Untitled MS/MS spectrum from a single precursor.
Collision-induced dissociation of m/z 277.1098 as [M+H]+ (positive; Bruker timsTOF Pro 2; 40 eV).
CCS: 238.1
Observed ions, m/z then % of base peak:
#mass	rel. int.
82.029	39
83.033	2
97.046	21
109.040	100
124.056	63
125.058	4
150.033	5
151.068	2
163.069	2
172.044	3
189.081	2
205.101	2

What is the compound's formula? C13H13FN4O2
SMILES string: Cn1cc(C(=O)NC(C(N)=O)c2ccc(F)cc2)cn1
